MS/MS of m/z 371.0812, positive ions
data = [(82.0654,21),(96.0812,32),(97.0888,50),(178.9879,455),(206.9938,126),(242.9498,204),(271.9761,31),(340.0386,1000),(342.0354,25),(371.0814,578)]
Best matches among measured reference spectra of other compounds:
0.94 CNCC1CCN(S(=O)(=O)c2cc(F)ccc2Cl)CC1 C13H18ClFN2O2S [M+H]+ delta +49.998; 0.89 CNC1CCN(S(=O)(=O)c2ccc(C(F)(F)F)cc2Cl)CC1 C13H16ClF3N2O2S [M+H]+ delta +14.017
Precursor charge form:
[M+H]+
Which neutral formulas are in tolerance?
C14H18ClF3N2O2S (+2.6 ppm), C10H16F6N4S2 (+5.0 ppm), C11H16ClF5N2O4 (+5.5 ppm), C9H13ClF2N8O4 (+6.2 ppm), C15H13F3N4O2S (+7.5 ppm); 161 CHNOPSFCl formulas within 10 ppm
Assigned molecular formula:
C14H18ClF3N2O2S
Assign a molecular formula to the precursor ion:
C14H19ClF3N2O2S+
Q: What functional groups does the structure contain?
secondary amine, sulfonamide, benzene ring, piperidine, trifluoromethyl, aryl chloride
Predicted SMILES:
C1CN(S(=O)(=O)c2ccc(Cl)c(C(F)(F)F)c2)CCC1CNC
Which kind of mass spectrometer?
Bruker timsTOF Pro 2
Collision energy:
stepped 20/40/60 eV
CCS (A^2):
181.0
